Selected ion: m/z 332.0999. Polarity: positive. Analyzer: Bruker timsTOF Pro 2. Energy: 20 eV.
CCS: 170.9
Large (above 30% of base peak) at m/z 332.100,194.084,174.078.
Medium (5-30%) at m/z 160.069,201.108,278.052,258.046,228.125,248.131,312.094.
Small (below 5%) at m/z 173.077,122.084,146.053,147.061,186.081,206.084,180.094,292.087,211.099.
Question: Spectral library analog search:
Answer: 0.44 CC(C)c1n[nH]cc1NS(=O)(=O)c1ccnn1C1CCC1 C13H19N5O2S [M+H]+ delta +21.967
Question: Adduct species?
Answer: [M+H]+
Question: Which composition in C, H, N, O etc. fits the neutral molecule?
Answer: C12H15F2N5O2S
Question: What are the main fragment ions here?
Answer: 312.094 C12H15FN5O2S+; 278.052 C8H10F2N5O2S+; 258.046 C8H9FN5O2S+
Question: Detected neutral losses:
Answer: FH (hydrogen fluoride) to 312.094
Question: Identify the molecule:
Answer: 1-cyclobutyl-N-[3-(difluoromethyl)-1-methyl-1H-pyrazol-4-yl]-1H-pyrazole-4-sulfonamide
Question: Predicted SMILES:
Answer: Cn1cc(NS(=O)(=O)c2cnn(C3CCC3)c2)c(C(F)F)n1
